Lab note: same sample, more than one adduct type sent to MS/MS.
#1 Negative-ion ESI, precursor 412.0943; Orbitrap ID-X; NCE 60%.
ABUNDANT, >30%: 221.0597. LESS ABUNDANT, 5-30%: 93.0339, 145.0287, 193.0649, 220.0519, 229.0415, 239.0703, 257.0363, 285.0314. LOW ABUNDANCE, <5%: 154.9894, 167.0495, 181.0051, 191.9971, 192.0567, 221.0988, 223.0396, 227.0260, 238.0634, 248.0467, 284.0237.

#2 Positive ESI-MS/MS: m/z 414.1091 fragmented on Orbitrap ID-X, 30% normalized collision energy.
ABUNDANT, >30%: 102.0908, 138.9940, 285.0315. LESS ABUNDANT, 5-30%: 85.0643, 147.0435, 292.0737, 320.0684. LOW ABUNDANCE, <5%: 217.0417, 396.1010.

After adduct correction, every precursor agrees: 413.1016 from 412.0943 as [M-H]-, 413.1018 from 414.1091 as [M+H]+.
Formula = C22H20ClNO5
Fragments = from the [M+H]+ precursor, 320.0684 C16H15ClNO4+; 285.0315 C16H10ClO3+; 147.0435 C9H7O2+; 102.0908 C5H12NO+; 85.0643 C5H9O+
Smiles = O=C1C(=O)N(CC2CCCO2)C(c2ccc(O)cc2)C1=C(O)c1ccc(Cl)cc1
